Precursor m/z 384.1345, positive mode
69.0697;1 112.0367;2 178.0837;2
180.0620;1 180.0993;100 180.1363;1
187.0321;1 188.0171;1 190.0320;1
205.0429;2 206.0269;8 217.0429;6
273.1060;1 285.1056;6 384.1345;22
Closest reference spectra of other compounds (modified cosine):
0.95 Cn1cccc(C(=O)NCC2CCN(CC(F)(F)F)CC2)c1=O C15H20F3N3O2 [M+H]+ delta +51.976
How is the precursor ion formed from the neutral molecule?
[M+H]+
Formula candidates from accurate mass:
C10H16F3N9O4 (-1.3 ppm), C18H20F3N3OS (-1.8 ppm), C12H19F6N3O4 (-2.0 ppm), C13H24ClFN5O3P (-4.5 ppm); 58 CHNOPSFCl formulas within 5 ppm
Suggest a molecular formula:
C18H20F3N3OS
Candidate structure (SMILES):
O=C(NCC1CCN(CC(F)(F)F)CC1)c1csc(-c2ccccc2)n1
MS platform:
Orbitrap ID-X
Collision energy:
NCE 30%
